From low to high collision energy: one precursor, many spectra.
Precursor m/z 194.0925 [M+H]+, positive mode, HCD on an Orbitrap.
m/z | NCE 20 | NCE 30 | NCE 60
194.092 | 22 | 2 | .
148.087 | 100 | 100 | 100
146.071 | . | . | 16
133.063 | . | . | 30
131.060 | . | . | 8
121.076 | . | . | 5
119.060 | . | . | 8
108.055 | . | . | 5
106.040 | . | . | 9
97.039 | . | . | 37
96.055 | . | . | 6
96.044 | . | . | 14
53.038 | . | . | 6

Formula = C9H11N3O2
Smiles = O=C(O)C1CCCN1c1ncccn1
